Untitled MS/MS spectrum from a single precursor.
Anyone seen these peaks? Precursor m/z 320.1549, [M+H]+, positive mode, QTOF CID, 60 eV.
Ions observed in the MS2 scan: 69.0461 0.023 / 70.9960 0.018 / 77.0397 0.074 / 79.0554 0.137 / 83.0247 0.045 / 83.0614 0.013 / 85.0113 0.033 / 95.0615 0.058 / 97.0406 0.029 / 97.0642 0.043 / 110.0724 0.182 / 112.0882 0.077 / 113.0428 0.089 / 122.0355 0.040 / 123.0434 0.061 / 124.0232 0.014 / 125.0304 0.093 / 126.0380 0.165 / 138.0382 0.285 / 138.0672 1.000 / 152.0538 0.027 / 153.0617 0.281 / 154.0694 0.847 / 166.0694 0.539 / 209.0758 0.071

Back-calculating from [M+H]+, 320.1549 - 1.0073 yields a neutral mass of 319.1476 Da.
Candidates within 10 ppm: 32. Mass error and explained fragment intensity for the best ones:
C12H22FN5O2S -0.6 ppm, 100%
C13H26N3O2PS -2.2 ppm, 100%
C15H21N5OS +3.0 ppm, 100%
Coverage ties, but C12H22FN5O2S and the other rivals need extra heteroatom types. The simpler C15H21N5OS is right (+3.0 ppm; RDBE 8).
Consistent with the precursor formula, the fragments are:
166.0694 C9H12NS+, loss of C6H10N4O
154.0694 C8H12NS+, loss of C7H10N4O
153.0617 C8H11NS+, loss of C7H11N4O
138.0672 C6H8N3O+, loss of C9H14N2S
138.0382 C7H8NS+, loss of C8H14N4O
126.0380 C6H8NS+, loss of C9H14N4O
110.0724 C5H8N3+, loss of C10H14N2OS
Likely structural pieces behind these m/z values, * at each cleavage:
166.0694 *CCc1nc2c(s1)CCCC2
154.0694 *Cc1nc2c(s1)CCCC2
153.0617 *Cc1nc2c(s1)CCCC2
138.0672 *C(=O)Nc1cc(C)nn1C
The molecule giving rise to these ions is Cc1cc(NC(=O)NCCc2nc3c(s2)CCCC3)n(C)n1 (C15H21N5OS).
